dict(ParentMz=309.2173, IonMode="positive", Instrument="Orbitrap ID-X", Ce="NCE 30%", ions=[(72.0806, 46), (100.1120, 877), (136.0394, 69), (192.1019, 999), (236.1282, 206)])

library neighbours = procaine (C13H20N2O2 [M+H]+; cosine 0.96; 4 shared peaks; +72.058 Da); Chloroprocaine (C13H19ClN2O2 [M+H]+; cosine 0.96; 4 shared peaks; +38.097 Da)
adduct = [M+H]+
formula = C17H28N2O3
precursor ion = C17H29N2O3+
fragments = 236.1282 C13H18NO3+, 192.1019 C11H14NO2+, 136.0394 C7H6NO2+, 100.1120 C6H14N+, 72.0806 C4H10N+
neutral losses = C4H11N (diethylamine) to 236.1282
class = Benzene and substituted derivatives / Benzoic acids and derivatives
smiles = C(C)N(CC)CCOC(=O)c1ccc(N)c(OCCCC)c1
name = Oxybuprocaine
